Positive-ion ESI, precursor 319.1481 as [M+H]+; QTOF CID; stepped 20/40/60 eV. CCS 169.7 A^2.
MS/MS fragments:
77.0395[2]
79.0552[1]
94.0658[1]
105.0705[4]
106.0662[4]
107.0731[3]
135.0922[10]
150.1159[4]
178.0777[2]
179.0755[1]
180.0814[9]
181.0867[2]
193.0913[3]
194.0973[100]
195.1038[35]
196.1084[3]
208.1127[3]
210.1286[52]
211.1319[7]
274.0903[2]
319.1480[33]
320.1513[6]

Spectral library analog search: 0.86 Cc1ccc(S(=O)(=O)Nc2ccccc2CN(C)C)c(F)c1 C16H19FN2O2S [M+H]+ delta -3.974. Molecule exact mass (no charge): 318.1402. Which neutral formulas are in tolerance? C15H16F2N6 (+1.2 ppm), C17H22N2O2S (+2.0 ppm), C22H19FO (-3.7 ppm); 45 CHNOPSFCl formulas within 10 ppm. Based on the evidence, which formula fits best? C17H22N2O2S. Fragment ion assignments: 150.1159 C9H14N2+, 135.0922 C8H11N2+, 106.0662 C7H8N+, 105.0705 C8H9+. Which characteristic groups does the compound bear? tertiary amine, aniline nitrogen, sulfonamide, benzene ring. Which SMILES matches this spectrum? Cc1ccc(S(=O)(=O)Nc2ccccc2CN(C)C)c(C)c1.
